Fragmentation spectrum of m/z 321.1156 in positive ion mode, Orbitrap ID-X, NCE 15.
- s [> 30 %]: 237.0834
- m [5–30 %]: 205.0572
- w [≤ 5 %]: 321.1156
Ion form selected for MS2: [M+H]+. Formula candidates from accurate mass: C15H14F2N4O2 (-0.5 ppm), C9H22ClFN4O3S (-0.6 ppm), C8H11F3N10O (+4.3 ppm); 33 CHNOPSFCl formulas within 5 ppm. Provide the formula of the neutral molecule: C15H14F2N4O2. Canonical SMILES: C(#N)c1cc(F)c(N2CC(OC)CC2c2nnc(C)o2)c(F)c1.
